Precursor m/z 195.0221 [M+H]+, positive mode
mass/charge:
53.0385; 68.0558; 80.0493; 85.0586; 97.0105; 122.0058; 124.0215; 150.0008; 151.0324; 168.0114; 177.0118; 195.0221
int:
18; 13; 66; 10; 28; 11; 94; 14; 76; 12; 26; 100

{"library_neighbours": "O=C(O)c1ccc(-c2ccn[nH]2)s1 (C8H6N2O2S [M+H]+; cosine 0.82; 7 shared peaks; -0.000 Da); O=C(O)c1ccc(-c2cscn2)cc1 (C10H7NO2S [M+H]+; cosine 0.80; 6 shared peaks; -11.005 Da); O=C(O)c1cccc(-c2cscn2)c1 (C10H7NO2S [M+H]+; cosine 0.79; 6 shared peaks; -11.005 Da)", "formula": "C8H6N2O2S", "fragments": "177.0118 C8H5N2OS+, 151.0324 C7H7N2S+", "groups": "carboxylic acid, thiophene, pyrazole", "smiles": "c1cc(-c2cn[nH]c2)sc1C(=O)O", "instrument": "Orbitrap ID-X, MSn scans merged into one pseudo-MS2", "collision_energy": "merged NCE 20/30/40/60"}
